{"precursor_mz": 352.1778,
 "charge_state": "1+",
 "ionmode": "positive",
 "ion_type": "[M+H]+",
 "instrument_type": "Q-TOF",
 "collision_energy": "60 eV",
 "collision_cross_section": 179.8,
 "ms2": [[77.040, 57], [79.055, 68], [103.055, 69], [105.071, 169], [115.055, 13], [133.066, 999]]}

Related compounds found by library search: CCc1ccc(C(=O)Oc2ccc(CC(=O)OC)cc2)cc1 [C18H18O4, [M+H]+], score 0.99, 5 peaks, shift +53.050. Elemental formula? C19H21N5O2. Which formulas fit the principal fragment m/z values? 133.066 C9H9O+; 105.071 C8H9+; 103.055 C8H7+; 79.055 C6H7+; 77.040 C6H5+. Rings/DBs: 12. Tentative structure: c12cnccn1c(C1CC(OC)CN1Cc1ccc3c(c1)CCO3)nn2.
